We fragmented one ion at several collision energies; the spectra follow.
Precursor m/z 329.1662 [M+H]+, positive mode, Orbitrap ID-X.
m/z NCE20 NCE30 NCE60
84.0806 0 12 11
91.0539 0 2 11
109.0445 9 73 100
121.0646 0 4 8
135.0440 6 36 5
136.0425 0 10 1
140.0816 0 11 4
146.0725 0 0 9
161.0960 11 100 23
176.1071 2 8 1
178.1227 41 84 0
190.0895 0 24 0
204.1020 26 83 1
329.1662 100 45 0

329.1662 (C19H22FN2O2+) rules the low-energy spectrum, and 109.0445 (C7H6F+) rules the high-energy one.
fragments: 204.1020 C12H14NO2+; 190.0895 C11H11FN2+; 178.1227 C11H16NO+; 161.0960 C11H13O+; 136.0425 C7H5FN2+; 109.0445 C7H6F+; 91.0539 C7H7+
formula: C19H21FN2O2
smiles: COc1ccc(C2CCN(C(=O)NCc3ccc(F)cc3)C2)cc1
